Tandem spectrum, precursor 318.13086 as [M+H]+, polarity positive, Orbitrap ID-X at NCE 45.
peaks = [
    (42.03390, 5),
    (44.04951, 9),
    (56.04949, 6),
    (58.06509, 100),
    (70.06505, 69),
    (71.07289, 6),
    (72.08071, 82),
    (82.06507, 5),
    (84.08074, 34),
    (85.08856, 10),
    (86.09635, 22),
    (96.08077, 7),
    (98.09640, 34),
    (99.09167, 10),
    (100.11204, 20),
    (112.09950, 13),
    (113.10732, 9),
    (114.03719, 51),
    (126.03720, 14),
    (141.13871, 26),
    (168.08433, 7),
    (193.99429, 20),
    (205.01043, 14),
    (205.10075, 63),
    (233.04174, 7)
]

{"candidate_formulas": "C21H19NS (-0.7 ppm), C13H23N3O2S2 (+1.3 ppm), C11H24ClNO7 (-1.7 ppm), C10H21F2N3O4S (+4.7 ppm); 25 CHNOPSFCl formulas within 5 ppm", "formula": "C13H23N3O2S2", "smiles": "CCC1CN(C)CCCN1S(=O)(=O)c1nc(C)c(C)s1"}
